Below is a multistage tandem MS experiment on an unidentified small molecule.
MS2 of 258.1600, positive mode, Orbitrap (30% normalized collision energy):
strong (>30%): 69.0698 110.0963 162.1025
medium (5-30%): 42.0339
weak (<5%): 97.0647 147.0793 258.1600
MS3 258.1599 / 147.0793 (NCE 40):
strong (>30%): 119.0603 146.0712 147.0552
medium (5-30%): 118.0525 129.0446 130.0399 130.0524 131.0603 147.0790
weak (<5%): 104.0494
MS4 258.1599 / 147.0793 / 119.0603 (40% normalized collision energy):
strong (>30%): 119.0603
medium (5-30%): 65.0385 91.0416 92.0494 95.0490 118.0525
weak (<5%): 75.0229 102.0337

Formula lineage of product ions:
C15H20N3O+, minus C7H11O gives C8H9N3+, minus CH2N gives C7H7N2+
adduct	[M+H]+
formula	C15H19N3O
smiles	C1CCCC1C(=O)N(C)c1nc2ccccc2n1C
name	N-methyl-N-(1-methyl-1H-1,3-benzodiazol-2-yl)cyclopentanecarboxamide
